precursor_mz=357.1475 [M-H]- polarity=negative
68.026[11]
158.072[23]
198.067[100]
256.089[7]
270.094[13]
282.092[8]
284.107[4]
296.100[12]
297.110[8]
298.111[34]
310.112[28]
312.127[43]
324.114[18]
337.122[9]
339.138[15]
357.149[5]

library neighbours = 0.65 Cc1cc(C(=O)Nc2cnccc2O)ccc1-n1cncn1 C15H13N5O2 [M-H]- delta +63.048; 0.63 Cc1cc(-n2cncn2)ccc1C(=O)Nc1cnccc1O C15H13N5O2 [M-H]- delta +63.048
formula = C20H18N6O
fragments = 339.138 C20H15N6-; 324.114 C19H12N6-; 198.067 C11H8N3O-; 158.072 C9H8N3-; 68.026 C2H2N3-
smiles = Cc1c[nH]c(-c2ccccc2NC(=O)c2ccc(-n3cncn3)c(C)c2)n1
instrument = Bruker timsTOF Pro 2
collision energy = 40 eV
ccs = 189.7
